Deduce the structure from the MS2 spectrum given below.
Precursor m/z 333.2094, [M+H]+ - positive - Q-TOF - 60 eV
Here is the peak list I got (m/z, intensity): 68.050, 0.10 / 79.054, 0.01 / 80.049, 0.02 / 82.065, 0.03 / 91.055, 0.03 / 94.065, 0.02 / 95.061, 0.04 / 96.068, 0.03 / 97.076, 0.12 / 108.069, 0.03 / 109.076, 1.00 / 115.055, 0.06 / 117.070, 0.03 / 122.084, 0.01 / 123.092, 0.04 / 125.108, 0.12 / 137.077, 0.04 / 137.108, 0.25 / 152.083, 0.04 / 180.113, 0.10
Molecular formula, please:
C18H25FN4O
Deduced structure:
CCn1nc(C)c(CNC(=O)NC(C)c2ccc(F)c(C)c2)c1C
